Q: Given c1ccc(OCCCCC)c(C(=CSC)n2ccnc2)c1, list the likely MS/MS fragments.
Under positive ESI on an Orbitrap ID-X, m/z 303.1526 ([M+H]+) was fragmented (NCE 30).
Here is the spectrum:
41.0384 79 C3H5+
43.0542 106 C3H7+
61.0105 253
69.0445 999 C3H5N2+
71.0852 97 C5H11+
137.0419 692 C8H9S+
165.0370 576 C9H9OS+
187.1123 88 C13H15O+
